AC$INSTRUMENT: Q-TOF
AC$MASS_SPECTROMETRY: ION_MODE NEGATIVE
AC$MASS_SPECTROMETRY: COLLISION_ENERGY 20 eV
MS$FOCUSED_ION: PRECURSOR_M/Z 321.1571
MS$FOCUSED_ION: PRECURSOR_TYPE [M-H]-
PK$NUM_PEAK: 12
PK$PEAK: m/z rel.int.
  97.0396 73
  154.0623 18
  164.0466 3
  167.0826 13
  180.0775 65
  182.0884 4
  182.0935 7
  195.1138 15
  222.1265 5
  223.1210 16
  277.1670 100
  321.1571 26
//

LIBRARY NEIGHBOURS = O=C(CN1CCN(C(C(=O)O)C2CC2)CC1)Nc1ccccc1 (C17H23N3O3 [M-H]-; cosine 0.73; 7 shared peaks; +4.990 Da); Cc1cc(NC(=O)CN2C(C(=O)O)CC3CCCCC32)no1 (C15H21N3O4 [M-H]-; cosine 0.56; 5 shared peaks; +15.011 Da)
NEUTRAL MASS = 322.1641
FORMULA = C15H22N4O4
NEUTRAL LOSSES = CO2 (carbon dioxide) to 277.1670
NAME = 2-cyclopropyl-2-(4-{[(5-methyl-1,2-oxazol-3-yl)carbamoyl]methyl}piperazin-1-yl)acetic acid
SMILES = Cc1cc(NC(=O)CN2CCN(C(C(=O)O)C3CC3)CC2)no1
